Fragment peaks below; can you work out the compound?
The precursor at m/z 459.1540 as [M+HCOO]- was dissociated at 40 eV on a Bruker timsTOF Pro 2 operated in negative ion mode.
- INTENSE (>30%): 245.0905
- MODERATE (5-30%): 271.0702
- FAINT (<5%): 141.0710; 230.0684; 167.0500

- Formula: C23H21F3N2O2
- Give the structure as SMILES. c1ccc(C(F)(F)F)cc1C(C)NC(=O)CNC(=O)Cc1cccc2ccccc12
